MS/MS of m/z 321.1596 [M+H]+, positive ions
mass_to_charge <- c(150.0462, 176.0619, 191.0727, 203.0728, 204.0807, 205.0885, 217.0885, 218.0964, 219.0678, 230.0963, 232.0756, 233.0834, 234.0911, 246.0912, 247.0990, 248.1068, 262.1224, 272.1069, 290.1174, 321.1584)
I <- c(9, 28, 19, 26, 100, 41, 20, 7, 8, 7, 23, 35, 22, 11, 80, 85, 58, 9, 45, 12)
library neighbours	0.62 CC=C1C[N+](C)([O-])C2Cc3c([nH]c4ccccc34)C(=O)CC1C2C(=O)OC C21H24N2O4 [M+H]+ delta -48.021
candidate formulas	C20H20N2O2 (-0.5 ppm), C14H25ClF4O (-2.1 ppm), C14H26Cl2N4 (-3.5 ppm), C8H23F2N6O3P (-4.4 ppm); 19 CHNOPSFCl formulas within 5 ppm
formula	C20H20N2O2
fragments	290.1174 C19H16NO2+, 262.1224 C18H16NO+, 248.1068 C17H14NO+, 247.0990 C17H13NO+, 233.0834 C16H11NO+, 205.0885 C15H11N+, 204.0807 C15H10N+, 176.0619 C14H8+
smiles	COc1cccc(-c2[nH]c3ccccc3c2C2CCC(=O)N2C)c1
instrument	Orbitrap ID-X, MSn scans merged into one pseudo-MS2
collision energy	merged NCE 20/30/40/60
